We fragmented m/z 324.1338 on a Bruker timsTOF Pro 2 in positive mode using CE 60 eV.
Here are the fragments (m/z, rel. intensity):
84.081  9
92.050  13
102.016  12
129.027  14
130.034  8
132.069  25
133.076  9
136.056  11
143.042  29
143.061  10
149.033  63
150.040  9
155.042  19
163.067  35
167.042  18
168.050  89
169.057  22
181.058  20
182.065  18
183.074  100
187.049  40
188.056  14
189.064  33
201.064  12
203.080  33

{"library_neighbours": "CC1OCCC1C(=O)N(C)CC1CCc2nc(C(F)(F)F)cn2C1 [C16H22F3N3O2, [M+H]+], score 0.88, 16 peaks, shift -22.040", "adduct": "[M+H]+", "candidate_formulas": "C13H17F4N3O2 (+2.6 ppm), C15H18FN3O4 (-5.0 ppm), C10H22ClN7OS (-9.2 ppm), C18H17F4N (-9.9 ppm); 43 CHNOPSFCl formulas within 10 ppm", "formula": "C13H17F4N3O2", "smiles": "CN(CC1CCc2nc(C(F)(F)F)cn2C1)C(=O)OCCF"}
